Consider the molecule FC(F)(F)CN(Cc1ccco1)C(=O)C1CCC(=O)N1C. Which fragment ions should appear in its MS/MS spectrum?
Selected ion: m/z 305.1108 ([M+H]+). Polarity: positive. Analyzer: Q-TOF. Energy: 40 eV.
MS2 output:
[81.034, 100] [98.060, 14]
Ion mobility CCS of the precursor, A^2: 163.2
